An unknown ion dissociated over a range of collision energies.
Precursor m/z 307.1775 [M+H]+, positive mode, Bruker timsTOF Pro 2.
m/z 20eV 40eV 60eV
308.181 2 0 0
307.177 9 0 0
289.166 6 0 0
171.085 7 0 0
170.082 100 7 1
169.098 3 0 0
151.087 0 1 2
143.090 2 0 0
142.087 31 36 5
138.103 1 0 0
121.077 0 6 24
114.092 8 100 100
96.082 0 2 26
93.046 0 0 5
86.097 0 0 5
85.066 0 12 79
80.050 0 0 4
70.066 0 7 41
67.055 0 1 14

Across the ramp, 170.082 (C8H12NO3+) is the base peak at the low end and 114.092 (C6H12NO+) at the high end.
Fragments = 170.082 C8H12NO3+, 142.087 C7H12NO2+, 121.077 C7H9N2+, 114.092 C6H12NO+, 96.082 C6H10N+, 85.066 C5H9O+, 70.066 C4H8N+, 67.055 C5H7+
Formula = C15H22N4O3
Name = 2-(3-hydroxy-2-oxoazepan-1-yl)-N-[2-(3-methylpyrazin-2-yl)ethyl]acetamide
Smiles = Cc1nccnc1CCNC(=O)CN1CCCCC(O)C1=O
